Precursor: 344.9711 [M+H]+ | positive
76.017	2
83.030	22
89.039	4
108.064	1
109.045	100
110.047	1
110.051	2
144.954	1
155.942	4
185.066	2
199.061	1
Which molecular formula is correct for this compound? C12H10BrFN2O2S. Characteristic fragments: 109.045 = fluorobenzyl. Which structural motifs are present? sulfonamide, benzene ring, pyridine, aryl fluoride, aryl bromide. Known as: N-(5-bromopyridin-2-yl)-1-(3-fluorophenyl)methanesulfonamide. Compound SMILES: O=S(=O)(Cc1cccc(F)c1)Nc1ccc(Br)cn1. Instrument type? Bruker timsTOF Pro 2. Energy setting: 60 eV. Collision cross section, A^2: 158.8.
